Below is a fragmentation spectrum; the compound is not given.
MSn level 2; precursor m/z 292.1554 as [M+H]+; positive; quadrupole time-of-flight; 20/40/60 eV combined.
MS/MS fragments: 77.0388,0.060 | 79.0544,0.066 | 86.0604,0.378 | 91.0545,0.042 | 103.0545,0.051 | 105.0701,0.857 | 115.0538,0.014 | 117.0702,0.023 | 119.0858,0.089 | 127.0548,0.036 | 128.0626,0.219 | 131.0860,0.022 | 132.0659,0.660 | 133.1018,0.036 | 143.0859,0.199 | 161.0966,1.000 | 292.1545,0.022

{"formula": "C16H21NO4", "smiles": "Cc1ccc(CCCC(=O)N2CCOCC2C(=O)O)cc1"}
